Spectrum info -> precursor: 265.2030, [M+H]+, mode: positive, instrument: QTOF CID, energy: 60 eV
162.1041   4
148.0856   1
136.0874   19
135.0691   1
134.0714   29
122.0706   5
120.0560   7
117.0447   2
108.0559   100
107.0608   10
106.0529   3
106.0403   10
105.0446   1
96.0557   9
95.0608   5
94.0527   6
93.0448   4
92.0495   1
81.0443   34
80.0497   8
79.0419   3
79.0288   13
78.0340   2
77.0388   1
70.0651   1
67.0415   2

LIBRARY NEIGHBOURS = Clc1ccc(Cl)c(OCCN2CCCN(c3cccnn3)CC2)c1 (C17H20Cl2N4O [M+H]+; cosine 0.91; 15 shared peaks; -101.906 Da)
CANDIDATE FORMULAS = C14H24N4O (+2.7 ppm), C13H28O5 (+7.8 ppm), C7H21FN10 (+8.5 ppm); 6 CHNOPSFCl formulas within 10 ppm
FORMULA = C14H24N4O
FRAGMENTS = 136.0874 C7H10N3+, 134.0714 C7H8N3+, 108.0559 C5H6N3+, 81.0443 C4H5N2+, 79.0288 C4H3N2+
SMILES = c1(N2CCCN(CC(O)C(C)C)CC2)cccnn1
